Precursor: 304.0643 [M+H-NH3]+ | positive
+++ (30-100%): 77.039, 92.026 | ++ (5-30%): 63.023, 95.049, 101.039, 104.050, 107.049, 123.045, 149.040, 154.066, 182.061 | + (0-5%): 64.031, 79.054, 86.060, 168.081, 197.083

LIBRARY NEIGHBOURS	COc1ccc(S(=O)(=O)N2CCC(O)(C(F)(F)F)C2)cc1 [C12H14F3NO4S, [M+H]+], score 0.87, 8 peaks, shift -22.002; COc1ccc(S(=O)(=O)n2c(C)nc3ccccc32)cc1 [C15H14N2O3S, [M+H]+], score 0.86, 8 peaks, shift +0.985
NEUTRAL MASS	320.0831
FORMULA	C15H16N2O4S
SMILES	COc1ccc(S(=O)(=O)N(C)c2ccccc2C(N)=O)cc1
INSTRUMENT	Bruker timsTOF Pro 2
COLLISION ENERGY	60 eV
CCS	160.3
